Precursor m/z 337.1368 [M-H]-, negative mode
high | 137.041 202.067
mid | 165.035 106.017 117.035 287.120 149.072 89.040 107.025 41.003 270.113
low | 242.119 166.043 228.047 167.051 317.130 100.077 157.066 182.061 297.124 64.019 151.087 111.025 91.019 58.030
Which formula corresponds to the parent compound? C17H20F2N2O3. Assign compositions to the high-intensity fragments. 287.120 C16H16FN2O2-; 202.067 C12H9FNO-; 149.072 C8H9N2O-; 137.041 C8H6FO-; 106.017 C5H2N2O-. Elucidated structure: CC(C)N1C(=O)CCC1C(=O)NC1(c2c(F)cccc2F)COC1. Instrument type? Orbitrap ID-X, MSn scans merged into one pseudo-MS2. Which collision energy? NCE 15/20/40/60 merged.
